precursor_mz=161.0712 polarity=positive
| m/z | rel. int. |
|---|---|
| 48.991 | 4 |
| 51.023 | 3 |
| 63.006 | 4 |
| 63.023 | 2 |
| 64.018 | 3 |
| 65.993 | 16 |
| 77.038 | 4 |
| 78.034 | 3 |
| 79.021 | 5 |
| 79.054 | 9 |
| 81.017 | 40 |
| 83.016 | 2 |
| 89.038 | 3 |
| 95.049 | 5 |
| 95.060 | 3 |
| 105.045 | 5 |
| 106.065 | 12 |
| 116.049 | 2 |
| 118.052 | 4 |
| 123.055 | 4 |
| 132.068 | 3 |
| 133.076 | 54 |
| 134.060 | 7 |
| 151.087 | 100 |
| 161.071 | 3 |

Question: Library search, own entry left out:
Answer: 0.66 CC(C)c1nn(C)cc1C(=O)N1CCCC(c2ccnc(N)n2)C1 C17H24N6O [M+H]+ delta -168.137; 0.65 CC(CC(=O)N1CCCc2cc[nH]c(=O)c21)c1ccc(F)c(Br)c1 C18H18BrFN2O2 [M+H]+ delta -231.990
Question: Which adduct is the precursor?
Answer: [M+H-H2O]+
Question: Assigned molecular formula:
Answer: C9H10N2O2
Question: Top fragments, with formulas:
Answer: 134.060 C8H8NO+; 133.076 C8H9N2+; 123.055 C6H7N2O+; 106.065 C7H8N+; 105.045 C6H5N2+
Question: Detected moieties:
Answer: carboxylic acid, pyridine
Question: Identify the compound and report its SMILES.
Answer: O=C(O)c1ccc2c(n1)CCCN2
Question: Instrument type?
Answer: Orbitrap ID-X, MSn scans merged into one pseudo-MS2
Question: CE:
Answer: NCE 20/30/40/60 merged
